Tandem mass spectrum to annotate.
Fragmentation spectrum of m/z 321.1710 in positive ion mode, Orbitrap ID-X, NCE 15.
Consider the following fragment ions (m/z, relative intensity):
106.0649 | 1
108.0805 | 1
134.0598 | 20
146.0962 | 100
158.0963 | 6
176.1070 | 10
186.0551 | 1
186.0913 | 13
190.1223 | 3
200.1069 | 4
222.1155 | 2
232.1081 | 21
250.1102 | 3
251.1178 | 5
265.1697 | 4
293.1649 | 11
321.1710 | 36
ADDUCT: [M+H]+
FORMULA: C19H20N4O
GROUPS: amide, benzene ring
SMILES: CCCc1c(C(=O)N(C)c2ccccc2)nnn1-c1ccccc1
